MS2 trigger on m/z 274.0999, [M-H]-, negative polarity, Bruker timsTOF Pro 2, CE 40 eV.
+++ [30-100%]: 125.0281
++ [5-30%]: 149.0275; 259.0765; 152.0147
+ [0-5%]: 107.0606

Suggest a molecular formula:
C14H14FN3O2
Structure, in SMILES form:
COc1ccc(NC(=O)c2cc(C3CC3)[nH]n2)cc1F
